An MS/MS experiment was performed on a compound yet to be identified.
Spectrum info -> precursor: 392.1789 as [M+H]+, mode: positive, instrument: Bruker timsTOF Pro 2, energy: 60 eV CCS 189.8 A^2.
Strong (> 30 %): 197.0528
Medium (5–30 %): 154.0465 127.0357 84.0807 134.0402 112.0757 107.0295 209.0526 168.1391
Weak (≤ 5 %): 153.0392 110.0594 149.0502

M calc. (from [M+H]+): 392.1789 - 1.0073 = 391.1716 Da
Accurate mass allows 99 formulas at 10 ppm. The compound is C20H23F2N3O3 (+2.2 ppm, 10 rings plus double bonds).
What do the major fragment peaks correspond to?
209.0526 C10H7F2N2O+, loss of C10H17NO2
197.0528 C9H7F2N2O+, loss of C11H17NO2
168.1391 C10H18NO+, loss of C10H6F2N2O2
154.0465 C8H6F2N+, loss of C12H18N2O3
134.0402 C8H5FN+, loss of C12H19FN2O3
112.0757 C6H10NO+, loss of C14H14F2N2O2
84.0807 C5H10N+, loss of C15H14F2N2O3; tetrahydropyridinium (piperidine type)
Substructure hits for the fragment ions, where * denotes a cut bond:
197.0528 *Nc1nc(-c2c(F)cccc2F)co1
168.1391 *C1CCCN(C(=O)C(C)(C)C)C1
84.0807 *C1CCCN(*)C1
Structure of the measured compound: N-[4-(2,6-difluorophenyl)-1,3-oxazol-2-yl]-1-(2,2-dimethylpropanoyl)piperidine-3-carboxamide, C20H23F2N3O3, CC(C)(C)C(=O)N1CCCC(C(=O)Nc2nc(-c3c(F)cccc3F)co2)C1.
